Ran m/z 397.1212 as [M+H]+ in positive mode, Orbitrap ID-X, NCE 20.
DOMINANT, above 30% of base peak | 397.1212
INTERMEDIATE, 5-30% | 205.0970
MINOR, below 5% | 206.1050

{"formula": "C21H20N2O4S", "fragments": "206.1050 C11H14N2O2+; 205.0970 C11H13N2O2+", "smiles": "COc1cc(NS(=O)(=O)c2ccc3ccccc3c2)ccc1N1CCCC1=O"}
